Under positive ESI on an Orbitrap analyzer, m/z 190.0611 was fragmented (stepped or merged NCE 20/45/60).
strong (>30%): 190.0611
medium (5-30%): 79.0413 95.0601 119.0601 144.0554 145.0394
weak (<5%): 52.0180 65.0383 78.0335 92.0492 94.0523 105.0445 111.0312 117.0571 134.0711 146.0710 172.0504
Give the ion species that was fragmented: [M+H]+
Q: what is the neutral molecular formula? C9H7N3O2
Fragment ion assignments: 172.0504 C9H6N3O+; 144.0554 C8H6N3+; 79.0413 C5H5N+
rdbe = 8
Annotated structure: O=C(O)c1cnn(-c2ccncc2)c1
